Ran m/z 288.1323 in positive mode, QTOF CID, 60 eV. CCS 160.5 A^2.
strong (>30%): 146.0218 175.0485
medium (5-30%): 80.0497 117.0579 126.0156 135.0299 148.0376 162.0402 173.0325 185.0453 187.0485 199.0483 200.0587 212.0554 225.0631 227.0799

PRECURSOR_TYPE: [M+H]+. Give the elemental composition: C13H16F3N3O. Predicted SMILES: NC(=O)CC1CCN(c2cc(C(F)(F)F)ccn2)CC1.
